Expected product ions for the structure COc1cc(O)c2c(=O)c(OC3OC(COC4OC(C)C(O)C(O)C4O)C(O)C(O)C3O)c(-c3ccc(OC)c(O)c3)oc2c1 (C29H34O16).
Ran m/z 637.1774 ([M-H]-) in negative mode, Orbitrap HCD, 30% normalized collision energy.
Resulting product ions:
314.042(17), 329.066(100)
